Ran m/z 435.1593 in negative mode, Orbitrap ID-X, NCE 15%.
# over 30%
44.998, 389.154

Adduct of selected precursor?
[M+HCOO]-
So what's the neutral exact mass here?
390.1613
What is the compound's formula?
C20H26N2O4S
Assigned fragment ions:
389.154 C20H25N2O4S-
Elucidated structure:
C1COCCN1C1(CNC(=O)c2cc3cccc(OC)c3o2)CCSCC1
